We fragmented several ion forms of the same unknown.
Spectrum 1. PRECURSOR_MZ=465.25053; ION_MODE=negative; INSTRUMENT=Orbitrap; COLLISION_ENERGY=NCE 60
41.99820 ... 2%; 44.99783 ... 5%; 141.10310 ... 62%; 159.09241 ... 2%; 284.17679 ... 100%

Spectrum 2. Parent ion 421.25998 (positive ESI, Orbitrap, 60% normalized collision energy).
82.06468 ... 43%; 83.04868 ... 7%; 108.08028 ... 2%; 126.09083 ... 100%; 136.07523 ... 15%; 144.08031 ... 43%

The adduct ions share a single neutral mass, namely 420.2523 from 465.25053 as [M+HCOO]-, 420.2527 from 421.25998 as [M+H]+.
Formula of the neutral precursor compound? C25H32N4O2. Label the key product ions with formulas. from the [M+HCOO]- precursor, 284.17679 C17H22N3O-; 141.10310 C7H13N2O-. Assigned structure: Cc1[nH]c(C(=O)N2CCC(CC(=O)NCCc3c[nH]c4ccccc34)CC2)c(C)c1C.
